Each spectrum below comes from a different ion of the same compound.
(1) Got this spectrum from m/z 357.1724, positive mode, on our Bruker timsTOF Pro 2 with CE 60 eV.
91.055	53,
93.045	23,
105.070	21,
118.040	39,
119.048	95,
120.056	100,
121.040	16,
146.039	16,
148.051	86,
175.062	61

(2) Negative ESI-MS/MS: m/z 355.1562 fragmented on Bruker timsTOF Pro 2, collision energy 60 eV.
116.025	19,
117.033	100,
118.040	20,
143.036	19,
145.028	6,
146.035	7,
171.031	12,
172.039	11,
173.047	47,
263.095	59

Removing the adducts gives 356.1651 from 357.1724 as [M+H]+; 356.1635 from 355.1562 as [M-H]-.
FORMULA	C22H20N4O
FRAGMENTS	from the [M-H]- precursor, 263.095 C15H11N4O-, 173.047 C8H5N4O-, 118.040 C6H4N3-, 117.033 C8H5O-, 116.025 C6H2N3-
NAME	N-benzyl-N-(2-phenylethyl)-3H-imidazo[4,5-b]pyridine-6-carboxamide
SMILES	O=C(c1cnc2[nH]cnc2c1)N(CCc1ccccc1)Cc1ccccc1
